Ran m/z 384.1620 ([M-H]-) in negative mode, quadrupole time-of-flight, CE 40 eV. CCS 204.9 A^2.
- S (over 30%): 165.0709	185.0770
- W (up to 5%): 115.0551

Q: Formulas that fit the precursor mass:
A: C22H24FNO4 (+0.9 ppm), C13H27N3O10 (-1.0 ppm), C16H28N5O2PS (-2.2 ppm); 79 CHNOPSFCl formulas within 10 ppm
Q: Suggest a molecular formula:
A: C22H24FNO4
Q: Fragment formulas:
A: 185.0770 C13H10F-, 165.0709 C13H9-
Q: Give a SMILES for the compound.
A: Cc1ccc(-c2ccc(C(=O)N(CCC(=O)O)C3CCOCC3)c(F)c2)cc1
